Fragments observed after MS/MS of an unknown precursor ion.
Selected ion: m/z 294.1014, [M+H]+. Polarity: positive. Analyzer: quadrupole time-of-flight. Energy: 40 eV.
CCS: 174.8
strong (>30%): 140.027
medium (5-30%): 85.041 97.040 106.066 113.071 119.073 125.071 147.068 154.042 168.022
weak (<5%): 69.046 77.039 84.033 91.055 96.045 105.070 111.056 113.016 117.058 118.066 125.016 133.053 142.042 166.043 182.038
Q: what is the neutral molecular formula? C14H16ClN3O2
Name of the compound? N-(5-chloro-2-methylphenyl)-2-[(1-ethyl-1H-pyrazol-4-yl)oxy]acetamide
What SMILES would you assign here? CCn1cc(OCC(=O)Nc2cc(Cl)ccc2C)cn1
